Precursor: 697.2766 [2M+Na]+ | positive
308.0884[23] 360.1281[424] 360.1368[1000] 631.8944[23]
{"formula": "C19H19N3O3", "instrument": "Bruker timsTOF Pro 2", "collision_energy": "20 eV", "ccs": "264.3"}
